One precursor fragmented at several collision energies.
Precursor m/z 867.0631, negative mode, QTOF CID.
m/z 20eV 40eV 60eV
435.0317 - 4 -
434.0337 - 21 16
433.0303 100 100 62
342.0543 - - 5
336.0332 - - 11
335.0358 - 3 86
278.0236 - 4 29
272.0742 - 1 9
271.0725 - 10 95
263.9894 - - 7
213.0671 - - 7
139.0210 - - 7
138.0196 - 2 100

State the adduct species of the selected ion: [2M-H]-
Write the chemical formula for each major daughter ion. 271.0725 C14H11N2O4-; 138.0196 C6H4NO3-
MolecularFormula: C17H14N4O6S2
Inferred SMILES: O=C(COc1ccc([N+](=O)[O-])cc1)Nc1ccc(S(=O)(=O)Nc2nccs2)cc1
